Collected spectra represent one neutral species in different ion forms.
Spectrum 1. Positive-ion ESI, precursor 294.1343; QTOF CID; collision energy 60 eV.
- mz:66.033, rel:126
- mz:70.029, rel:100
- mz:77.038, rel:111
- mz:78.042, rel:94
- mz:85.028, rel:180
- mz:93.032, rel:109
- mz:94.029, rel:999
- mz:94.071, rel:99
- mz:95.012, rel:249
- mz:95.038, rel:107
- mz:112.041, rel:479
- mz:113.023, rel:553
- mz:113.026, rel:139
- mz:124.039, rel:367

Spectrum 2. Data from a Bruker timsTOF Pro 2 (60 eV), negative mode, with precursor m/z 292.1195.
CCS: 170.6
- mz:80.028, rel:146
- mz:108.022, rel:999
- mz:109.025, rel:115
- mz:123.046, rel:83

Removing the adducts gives 293.1270 from 294.1343 as [M+H]+, 293.1268 from 292.1195 as [M-H]-.
formula: C15H19NO5
fragments: from the [M+H]+ precursor, 124.039 C6H6NO2+, 113.023 C5H5O3+, 95.012 C5H3O2+, 94.029 C5H4NO+, 85.028 C4H5O2+
smiles: c1(OC(C)CNC(=O)C2CC2C(=O)O)cccc(OC)c1
name: 2-{[2-(3-methoxyphenoxy)propyl]carbamoyl}cyclopropane-1-carboxylic acid
